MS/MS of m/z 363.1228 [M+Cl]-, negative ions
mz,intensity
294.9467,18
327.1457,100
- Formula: C17H20N4O3
- Annotate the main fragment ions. 327.1457 C17H19N4O3-
- Proposed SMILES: COc1cccc(CCCN2C(=O)NC(Cc3cnc[nH]3)C2=O)c1
- MS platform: Orbitrap ID-X
- Collision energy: NCE 15%
